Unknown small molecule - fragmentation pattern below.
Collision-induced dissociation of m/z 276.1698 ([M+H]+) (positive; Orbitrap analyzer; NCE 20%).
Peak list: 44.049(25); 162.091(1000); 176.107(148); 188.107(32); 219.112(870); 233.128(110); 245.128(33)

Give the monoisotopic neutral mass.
275.1634
Q: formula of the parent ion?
C15H22N3O2+
Fragment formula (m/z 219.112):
C12H15N2O2+
Identify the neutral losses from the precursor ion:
CH5N (methylamine) to 245.128
Neutral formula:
C15H21N3O2
What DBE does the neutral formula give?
7
Assigned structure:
CNC(=O)Oc1ccc2c(c1)C1(C)CCN(C)C1N2C
Name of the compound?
physostigmine
Which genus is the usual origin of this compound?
Streptomyces
